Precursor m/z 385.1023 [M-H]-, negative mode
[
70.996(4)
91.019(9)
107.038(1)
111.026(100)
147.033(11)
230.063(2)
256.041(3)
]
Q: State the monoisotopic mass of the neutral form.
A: 386.1100
Q: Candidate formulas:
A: C20H19FN2O3S (-1.2 ppm), C22H20ClFO3 (+2.8 ppm), C28H15FO (-2.9 ppm), C18H18F4N2OS (+5.1 ppm); 159 CHNOPSFCl formulas within 10 ppm
Q: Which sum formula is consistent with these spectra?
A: C20H19FN2O3S
Q: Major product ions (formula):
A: 147.033 C8H5NO2-, 111.026 C6H4FO-, 91.019 C6H3O-
Q: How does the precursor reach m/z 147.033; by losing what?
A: C12H13FNOS
Q: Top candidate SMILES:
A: COc1ccc(COc2cccc(F)c2)cc1NC(=O)Cc1csc(C)n1
Q: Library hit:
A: N-{5-[(3-fluorophenoxy)methyl]-2-methoxyphenyl}-2-(2-methyl-1,3-thiazol-4-yl)acetamide
Q: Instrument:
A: Bruker timsTOF Pro 2
Q: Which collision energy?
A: 60 eV
Q: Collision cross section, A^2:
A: 199.8
